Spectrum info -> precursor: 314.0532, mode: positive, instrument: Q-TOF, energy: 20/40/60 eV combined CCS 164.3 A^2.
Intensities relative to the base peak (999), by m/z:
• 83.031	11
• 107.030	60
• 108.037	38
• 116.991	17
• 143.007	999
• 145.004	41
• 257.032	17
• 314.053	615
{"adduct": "[M+H]+", "formula": "C13H13ClFN3OS", "smiles": "c1(F)cccc(Cl)c1CN(C)C(=O)c1snnc1CC"}
